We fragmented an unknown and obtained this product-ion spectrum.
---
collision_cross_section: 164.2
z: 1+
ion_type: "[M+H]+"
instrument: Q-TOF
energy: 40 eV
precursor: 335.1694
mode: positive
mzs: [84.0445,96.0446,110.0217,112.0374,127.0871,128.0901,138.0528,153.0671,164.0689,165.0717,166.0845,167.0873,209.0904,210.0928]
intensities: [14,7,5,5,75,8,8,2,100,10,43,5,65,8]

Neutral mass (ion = [M+H]+): 335.1694 - 1.0073 = 334.1621 Da.
38 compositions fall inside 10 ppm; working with C14H21F3N4O2 (+1.4 ppm; RDBE 5).
Can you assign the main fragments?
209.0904 C8H12F3N2O+, loss of C6H10N2O
166.0845 C7H11F3N+, loss of C7H11N3O2
164.0689 C7H9F3N+, loss of C7H13N3O2
138.0528 C5H7F3N+, loss of C9H15N3O2
127.0871 C6H11N2O+, loss of C8H11F3N2O
96.0446 C5H6NO+, loss of C9H16F3N3O
84.0445 C4H6NO+, loss of C10H16F3N3O
Bond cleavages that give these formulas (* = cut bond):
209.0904 *C(=O)NCC1CCN(CC(F)(F)F)C1
166.0845 *CC1CCN(CC(F)(F)F)C1
164.0689 *CC1CCN(CC(F)(F)F)C1
138.0528 *CCN(C*)CC(F)(F)F
Record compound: 3-methyl-3-[(5-methyl-1,2-oxazol-3-yl)methyl]-1-{[1-(2,2,2-trifluoroethyl)pyrrolidin-3-yl]methyl}urea [C14H21F3N4O2] FC(F)(F)CN1CCC(CNC(=O)N(C)Cc2cc(C)on2)C1
WARNING: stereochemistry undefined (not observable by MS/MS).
